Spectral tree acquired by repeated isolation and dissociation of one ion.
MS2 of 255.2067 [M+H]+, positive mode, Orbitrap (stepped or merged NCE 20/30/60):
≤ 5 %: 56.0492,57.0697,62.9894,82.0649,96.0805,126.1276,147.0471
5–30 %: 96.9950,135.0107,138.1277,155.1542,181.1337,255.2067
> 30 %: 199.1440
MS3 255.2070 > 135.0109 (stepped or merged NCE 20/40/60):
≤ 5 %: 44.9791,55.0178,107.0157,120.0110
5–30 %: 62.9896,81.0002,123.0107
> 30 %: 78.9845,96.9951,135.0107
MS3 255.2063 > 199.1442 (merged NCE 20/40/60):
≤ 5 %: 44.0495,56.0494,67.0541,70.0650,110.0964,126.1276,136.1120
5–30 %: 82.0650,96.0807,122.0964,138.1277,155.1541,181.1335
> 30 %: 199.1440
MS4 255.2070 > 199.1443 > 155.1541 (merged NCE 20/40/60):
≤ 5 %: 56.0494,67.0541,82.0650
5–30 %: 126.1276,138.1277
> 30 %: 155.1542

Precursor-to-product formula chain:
C14H27N2O2+ -(C4H8)-> C10H19N2O2+ -(CO2)-> C9H19N2+
{"formula": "C14H26N2O2", "smiles": "CC(C)(C)OC(=O)N1CC(CC2CCNCC2)C1"}
